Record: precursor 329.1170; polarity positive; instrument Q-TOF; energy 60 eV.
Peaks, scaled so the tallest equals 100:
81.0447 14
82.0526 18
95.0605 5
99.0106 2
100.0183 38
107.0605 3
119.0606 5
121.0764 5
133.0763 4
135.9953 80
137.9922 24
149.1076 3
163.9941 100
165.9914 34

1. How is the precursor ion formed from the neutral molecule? [M+H]+
2. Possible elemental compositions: C22H16O3 (-0.7 ppm), C17H17ClN4O (+1.9 ppm), C10H11F3N10 (-7.0 ppm), C9H18F2N6O3S (-9.7 ppm); 66 CHNOPSFCl formulas within 10 ppm
3. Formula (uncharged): C17H17ClN4O
4. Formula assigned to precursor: C17H18ClN4O+
5. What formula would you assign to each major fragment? 135.9953 C7H3ClN+, 100.0183 C7H2N+, 82.0526 C4H6N2+
6. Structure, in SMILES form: N#Cc1ccc(Cl)c(C(=O)N2CCC(Cc3ncc[nH]3)CC2)c1
